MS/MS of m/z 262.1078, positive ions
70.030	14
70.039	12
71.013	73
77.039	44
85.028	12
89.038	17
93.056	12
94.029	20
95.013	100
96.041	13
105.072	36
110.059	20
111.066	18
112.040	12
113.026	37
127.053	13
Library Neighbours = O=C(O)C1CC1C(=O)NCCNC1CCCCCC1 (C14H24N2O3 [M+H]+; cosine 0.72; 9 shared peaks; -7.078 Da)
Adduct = [M+H]+
Candidate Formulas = C6H17ClFN5O3 (+0.5 ppm), C14H15NO4 (+1.6 ppm), C15H16FNS (+6.8 ppm); 17 CHNOPSFCl formulas within 10 ppm
Formula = C14H15NO4
Fragments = 95.013 C5H3O2+, 77.039 C6H5+, 71.013 C3H3O2+
Diagnostic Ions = 77.039 = phenyl
Rdbe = 8
Name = 2-(2,3,4,5-tetrahydro-1,4-benzoxazepine-4-carbonyl)cyclopropane-1-carboxylic acid
Smiles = O=C(O)C1CC1C(=O)N1CCOc2ccccc2C1
Instrument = Bruker timsTOF Pro 2
Collision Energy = 60 eV
Ccs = 157.3
